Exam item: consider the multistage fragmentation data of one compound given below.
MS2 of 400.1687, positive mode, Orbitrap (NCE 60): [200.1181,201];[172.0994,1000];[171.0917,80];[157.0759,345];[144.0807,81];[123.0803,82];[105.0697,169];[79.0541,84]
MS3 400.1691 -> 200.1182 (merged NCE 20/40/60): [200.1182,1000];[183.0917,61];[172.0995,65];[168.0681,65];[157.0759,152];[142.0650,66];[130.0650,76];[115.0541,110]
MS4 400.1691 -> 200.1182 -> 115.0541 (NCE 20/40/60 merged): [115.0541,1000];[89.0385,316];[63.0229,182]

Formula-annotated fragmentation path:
C21H26N3O3S+ -(C9H12O3S)-> C12H14N3+ -(C3H7N3)-> C9H7+
Adduct: [M+H]+
Formula: C21H25N3O3S
Smiles: c1(OC)cc(C)c(C)cc1S(=O)(=O)NCCc1ccc(-c2ccnn2C)cc1
